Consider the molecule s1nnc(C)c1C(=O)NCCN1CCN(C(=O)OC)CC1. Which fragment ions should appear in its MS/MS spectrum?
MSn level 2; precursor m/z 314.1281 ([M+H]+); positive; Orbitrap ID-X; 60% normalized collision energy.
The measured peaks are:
strong (>30%): 70.9947 98.0598 [C5H8NO+] 98.9896 114.0369 142.0320
medium (5-30%): 42.0337 [C2H4N+] 54.0336 [C3H4N+] 58.9948 61.0104 70.0648 [C4H8N+] 87.0260 97.0758 [C5H9N2+] 111.0914 [C6H11N2+] 128.0703 [C6H10NO2+] 157.0970 [C7H13N2O2+] 171.1128 [C8H15N2O2+]
